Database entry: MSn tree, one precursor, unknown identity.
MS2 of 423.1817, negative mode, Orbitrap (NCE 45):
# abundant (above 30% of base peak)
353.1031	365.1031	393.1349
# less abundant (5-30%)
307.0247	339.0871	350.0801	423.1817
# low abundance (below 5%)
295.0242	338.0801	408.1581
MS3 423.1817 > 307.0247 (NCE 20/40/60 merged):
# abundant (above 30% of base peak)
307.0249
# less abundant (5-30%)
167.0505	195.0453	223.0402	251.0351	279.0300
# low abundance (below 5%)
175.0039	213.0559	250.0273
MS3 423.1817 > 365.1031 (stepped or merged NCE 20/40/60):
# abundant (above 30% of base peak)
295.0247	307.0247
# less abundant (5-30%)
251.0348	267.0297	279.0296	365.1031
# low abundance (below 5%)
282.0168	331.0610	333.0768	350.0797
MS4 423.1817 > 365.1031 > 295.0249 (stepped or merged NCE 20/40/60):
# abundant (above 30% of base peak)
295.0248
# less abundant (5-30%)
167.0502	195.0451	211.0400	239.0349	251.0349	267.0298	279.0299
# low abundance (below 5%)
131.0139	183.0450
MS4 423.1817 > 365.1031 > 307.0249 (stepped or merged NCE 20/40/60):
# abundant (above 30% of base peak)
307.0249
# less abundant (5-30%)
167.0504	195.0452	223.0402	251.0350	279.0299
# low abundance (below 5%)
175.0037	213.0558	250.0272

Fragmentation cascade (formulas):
C25H27O6- -(C4H10)-> C21H17O6- -(C4H10)-> C17H7O6-
1. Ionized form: [M-H]-
2. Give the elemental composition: C25H28O6
3. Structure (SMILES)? COc1cc2oc3cc(O)c(CC=C(C)C)c(O)c3c(=O)c2c(CC=C(C)C)c1OC
4. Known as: Cowaxanthone B
5. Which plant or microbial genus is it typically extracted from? Garcinia
